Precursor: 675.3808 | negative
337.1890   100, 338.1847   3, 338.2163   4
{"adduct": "[2M-H]-", "formula": "C16H26N4O4", "instrument": "Bruker timsTOF Pro 2", "collision_energy": "stepped 20/40/60 eV", "ccs": "269.6"}
